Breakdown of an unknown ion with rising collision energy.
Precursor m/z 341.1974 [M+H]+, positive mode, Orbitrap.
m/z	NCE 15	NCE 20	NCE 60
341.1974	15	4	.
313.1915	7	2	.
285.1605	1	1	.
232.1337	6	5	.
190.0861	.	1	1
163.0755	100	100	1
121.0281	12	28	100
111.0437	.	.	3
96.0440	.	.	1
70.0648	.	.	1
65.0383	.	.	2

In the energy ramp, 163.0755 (C10H11O2+) starts as the base peak and 121.0281 (C7H5O2+) ends as it.
formula: C19H24N4O2
smiles: CC(C)Oc1ccc(C(=O)N2CCC(n3cc(C4CC4)nn3)C2)cc1
